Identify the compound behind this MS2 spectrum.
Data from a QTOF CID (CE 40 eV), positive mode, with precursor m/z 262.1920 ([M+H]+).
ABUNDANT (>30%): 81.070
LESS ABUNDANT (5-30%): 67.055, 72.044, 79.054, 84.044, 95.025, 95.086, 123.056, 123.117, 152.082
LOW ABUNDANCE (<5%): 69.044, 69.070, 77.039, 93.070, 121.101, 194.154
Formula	C15H23N3O
Smiles	CC(C)C1N(C(=O)CCn2ccnc2)CC12CCC2
Name	3-(1H-imidazol-1-yl)-1-[1-(propan-2-yl)-2-azaspiro[3.3]heptan-2-yl]propan-1-one
